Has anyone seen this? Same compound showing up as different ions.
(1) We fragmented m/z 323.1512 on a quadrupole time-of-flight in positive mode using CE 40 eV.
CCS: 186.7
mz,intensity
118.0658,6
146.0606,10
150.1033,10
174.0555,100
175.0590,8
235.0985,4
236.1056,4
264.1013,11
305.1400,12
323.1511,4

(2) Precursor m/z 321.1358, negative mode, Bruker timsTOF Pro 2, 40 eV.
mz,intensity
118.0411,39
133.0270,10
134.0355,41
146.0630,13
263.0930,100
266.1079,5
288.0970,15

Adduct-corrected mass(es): 322.1439 from 323.1512 as [M+H]+, 322.1431 from 321.1358 as [M-H]-.
formula	C18H18N4O2
fragments	from the [M-H]- precursor, 263.0930 C15H11N4O-; 146.0630 C9H8NO-; 134.0355 C6H4N3O-; 118.0411 C6H4N3-
smiles	O=C1CCc2cc(C(=O)Nc3cnccc3NC3CC3)ccc2N1
